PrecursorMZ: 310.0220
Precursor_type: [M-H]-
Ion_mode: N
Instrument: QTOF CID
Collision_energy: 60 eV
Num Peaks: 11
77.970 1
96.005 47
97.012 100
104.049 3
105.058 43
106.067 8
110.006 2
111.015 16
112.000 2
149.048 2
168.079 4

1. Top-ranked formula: C13H13NO4S2
2. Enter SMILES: Cc1ccc(S(=O)(=O)Nc2ccc(C(=O)O)c(C)c2)s1
